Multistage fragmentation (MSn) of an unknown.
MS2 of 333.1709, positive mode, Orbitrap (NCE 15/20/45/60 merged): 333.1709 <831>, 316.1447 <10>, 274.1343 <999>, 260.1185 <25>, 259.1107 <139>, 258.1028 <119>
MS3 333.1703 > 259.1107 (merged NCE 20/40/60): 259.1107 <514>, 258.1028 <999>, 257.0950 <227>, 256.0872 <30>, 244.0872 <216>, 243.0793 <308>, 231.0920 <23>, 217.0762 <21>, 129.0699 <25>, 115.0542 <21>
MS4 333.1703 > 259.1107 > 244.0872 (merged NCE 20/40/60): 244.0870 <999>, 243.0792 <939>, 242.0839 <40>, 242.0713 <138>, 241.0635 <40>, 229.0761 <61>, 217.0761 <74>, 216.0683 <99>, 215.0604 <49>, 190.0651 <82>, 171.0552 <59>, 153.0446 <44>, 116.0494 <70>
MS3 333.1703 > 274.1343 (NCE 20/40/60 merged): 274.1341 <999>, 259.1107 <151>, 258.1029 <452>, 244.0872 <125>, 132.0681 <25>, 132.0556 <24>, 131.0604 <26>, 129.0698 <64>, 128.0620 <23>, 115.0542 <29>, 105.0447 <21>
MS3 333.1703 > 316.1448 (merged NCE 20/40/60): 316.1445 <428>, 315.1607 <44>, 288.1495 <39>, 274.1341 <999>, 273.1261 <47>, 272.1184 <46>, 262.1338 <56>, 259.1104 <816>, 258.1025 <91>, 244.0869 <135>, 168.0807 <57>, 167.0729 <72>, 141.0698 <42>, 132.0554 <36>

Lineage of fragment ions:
C20H21N4O+ -(C2H5NO)-> C18H16N3+
C20H21N4O+ -(H3N)-> C20H18N3O+
ADDUCT	[M+H]+
FORMULA	C20H20N4O
SMILES	Cc1ccc(-c2nc3n(C)c4ccccc4n3c2CCC(N)=O)cc1
